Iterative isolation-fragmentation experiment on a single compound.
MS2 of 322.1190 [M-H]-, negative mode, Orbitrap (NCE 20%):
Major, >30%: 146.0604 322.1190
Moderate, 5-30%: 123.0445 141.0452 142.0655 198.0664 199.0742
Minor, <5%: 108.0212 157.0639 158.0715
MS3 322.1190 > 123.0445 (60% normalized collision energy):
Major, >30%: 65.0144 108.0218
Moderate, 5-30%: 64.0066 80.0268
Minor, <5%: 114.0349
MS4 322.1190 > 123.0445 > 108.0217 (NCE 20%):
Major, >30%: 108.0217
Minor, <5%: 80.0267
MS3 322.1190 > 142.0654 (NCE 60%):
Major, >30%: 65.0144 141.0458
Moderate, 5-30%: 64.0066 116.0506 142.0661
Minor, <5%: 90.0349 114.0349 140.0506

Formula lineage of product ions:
C18H16N3O3- -(C11H9N3O)-> C7H7O2- -(CH3)-> C6H4O2-
FORMULA: C18H17N3O3
SMILES: COc1ccccc1OCC(=O)NN=Cc1c[nH]c2ccccc12
